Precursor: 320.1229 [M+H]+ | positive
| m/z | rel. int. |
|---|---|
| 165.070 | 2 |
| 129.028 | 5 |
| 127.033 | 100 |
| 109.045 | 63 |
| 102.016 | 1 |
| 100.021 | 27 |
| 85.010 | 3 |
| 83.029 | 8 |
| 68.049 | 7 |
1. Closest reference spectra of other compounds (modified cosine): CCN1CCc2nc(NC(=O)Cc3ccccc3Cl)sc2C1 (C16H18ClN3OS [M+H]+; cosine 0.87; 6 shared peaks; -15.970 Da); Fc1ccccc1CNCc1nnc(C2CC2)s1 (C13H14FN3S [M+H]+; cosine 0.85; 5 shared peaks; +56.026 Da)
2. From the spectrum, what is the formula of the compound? C16H18FN3OS
3. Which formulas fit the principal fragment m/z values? 127.033 C5H7N2S+, 109.045 C7H6F+, 68.049 C4H6N+
4. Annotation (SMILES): CCN1CCc2nc(NC(=O)Cc3cccc(F)c3)sc2C1
5. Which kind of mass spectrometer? Bruker timsTOF Pro 2
6. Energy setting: 60 eV
7. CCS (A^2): 182.3
